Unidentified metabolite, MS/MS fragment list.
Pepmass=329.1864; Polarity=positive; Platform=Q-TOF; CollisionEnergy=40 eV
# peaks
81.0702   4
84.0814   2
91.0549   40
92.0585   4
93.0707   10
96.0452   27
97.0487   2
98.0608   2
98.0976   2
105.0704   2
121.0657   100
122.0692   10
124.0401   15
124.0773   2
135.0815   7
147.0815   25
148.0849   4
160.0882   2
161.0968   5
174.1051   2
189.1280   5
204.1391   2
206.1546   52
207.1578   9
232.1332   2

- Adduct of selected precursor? [M+H]+
- From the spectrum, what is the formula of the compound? C19H24N2O3
- Canonical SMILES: COc1ccccc1CC1CCCN(C(=O)Cc2cc(C)on2)C1
